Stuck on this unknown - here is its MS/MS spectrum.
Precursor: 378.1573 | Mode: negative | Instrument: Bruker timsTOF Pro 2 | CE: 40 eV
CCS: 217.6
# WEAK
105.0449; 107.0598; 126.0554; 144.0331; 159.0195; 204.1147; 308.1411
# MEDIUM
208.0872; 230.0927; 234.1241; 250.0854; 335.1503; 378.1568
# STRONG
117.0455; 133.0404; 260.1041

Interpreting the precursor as [M-H]- gives M = 378.1573 + 1.0073, i.e. 379.1646 Da.
There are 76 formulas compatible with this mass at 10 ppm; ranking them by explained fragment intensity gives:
C20H21N5O3 +0.4 ppm, 100%
C12H25N7O5S +2.1 ppm, 98%
C15H22ClN9O +2.6 ppm, 98%
Given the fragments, C20H21N5O3 is the most plausible formula (+0.4 ppm; RDBE 13).
Candidate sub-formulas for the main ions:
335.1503 C19H19N4O2-, loss of isocyanic acid (CHNO)
260.1041 C13H14N3O3-, loss of C7H6N2
234.1241 C12H16N3O2-, loss of C8H4N2O
230.0927 C12H12N3O2-, loss of C8H8N2O
208.0872 C13H10N3-, loss of C7H10N2O3
133.0404 C7H5N2O-, loss of C13H15N3O2
117.0455 C7H5N2-, loss of C13H15N3O3
105.0449 C6H5N2-, loss of C14H15N3O3
Candidate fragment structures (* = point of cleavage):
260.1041 *C(=O)Nc1ccc(NC(=O)CN2CCOCC2)cc1
234.1241 *Nc1ccc(NC(=O)CN2CCOCC2)cc1
117.0455 *c1n[nH]c2ccccc12
105.0449 *Nc1ccc(N*)cc1
The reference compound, O=C(CN1CCOCC1)Nc1ccc(NC(=O)c2n[nH]c3ccccc23)cc1, has the formula C20H21N5O3.
